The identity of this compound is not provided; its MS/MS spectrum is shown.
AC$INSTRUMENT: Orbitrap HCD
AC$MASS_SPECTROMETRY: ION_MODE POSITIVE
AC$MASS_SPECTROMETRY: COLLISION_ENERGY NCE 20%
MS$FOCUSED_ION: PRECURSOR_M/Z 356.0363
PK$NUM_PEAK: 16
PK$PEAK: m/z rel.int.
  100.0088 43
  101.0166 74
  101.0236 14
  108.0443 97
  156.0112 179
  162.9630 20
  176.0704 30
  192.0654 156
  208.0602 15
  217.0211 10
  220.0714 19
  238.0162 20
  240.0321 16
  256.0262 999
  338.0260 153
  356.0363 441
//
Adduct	[M+H]+
Formula	C13H13N3O5S2
Groups	carboxylic acid, amide, sulfonamide, benzene ring, thiazole
Smiles	O=C(O)CCC(=O)Nc1ccc(S(=O)(=O)Nc2nccs2)cc1
Name	succinylsulfathiazole
